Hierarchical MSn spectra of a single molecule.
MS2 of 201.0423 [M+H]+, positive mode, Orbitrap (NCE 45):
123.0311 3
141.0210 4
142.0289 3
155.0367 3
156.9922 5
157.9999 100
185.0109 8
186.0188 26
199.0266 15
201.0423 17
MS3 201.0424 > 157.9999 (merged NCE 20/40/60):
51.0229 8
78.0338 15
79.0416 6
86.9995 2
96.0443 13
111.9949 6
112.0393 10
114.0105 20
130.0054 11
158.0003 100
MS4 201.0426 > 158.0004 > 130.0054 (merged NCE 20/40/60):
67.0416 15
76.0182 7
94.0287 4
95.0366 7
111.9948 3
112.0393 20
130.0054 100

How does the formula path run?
C8H10ClN2O2+ -(C2H5N)-> C6H5ClNO2+ -(CO)-> C5H5ClNO+
Suggest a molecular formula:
C8H9ClN2O2
Structure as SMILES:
CN(C)c1ncc(C(=O)O)cc1Cl
